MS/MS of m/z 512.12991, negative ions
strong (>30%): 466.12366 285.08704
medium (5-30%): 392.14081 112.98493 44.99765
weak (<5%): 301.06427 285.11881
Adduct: [M+HCOO]-
Formula: C24H22FN3O4S
Fragments: 466.12366 C24H21FN3O4S-
Neutral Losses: CH2O2 (formic acid from the adduct) to 466.12366
Smiles: c12oc3ccccc3c1nc(SCC(=O)NCc1ccc(F)cc1)n(CC1CCCO1)c2=O
Instrument: Orbitrap ID-X
Collision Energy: NCE 15%
